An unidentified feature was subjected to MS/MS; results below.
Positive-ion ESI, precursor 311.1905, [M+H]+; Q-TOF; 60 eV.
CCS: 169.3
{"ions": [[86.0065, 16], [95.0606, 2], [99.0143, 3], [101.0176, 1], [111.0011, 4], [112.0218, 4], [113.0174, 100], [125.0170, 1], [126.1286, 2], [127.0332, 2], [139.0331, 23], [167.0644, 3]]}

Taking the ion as [M+H]+, the neutral mass is 311.1905 - 1.0073 = 310.1832 Da.
Tolerance 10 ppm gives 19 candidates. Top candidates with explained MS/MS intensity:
C15H26N4OS +1.6 ppm, 100%
C14H28ClFN2O2 +2.9 ppm, 84%
C13H28FN2O3P +3.4 ppm, 84%
Checked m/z 86.0065 again - fits C3H4NS+ under C15H26N4OS, nothing fits under C14H28ClFN2O2.
Highest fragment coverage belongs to C15H26N4OS, which deviates by +1.6 ppm and has RDBE 5.
Fragment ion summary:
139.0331 C6H7N2S+, loss of C9H20N2O
113.0174 C4H5N2S+, loss of C11H22N2O
112.0218 C5H6NS+, loss of C10H21N3O
111.0011 C4H3N2S+, loss of C11H24N2O
86.0065 C3H4NS+, loss of C12H23N3O
Explained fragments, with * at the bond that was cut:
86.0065 *c1nccs1
Formula C15H26N4OS - structure CNC(=O)C(CC(C)C)NC1CCN(c2nccs2)CC1.
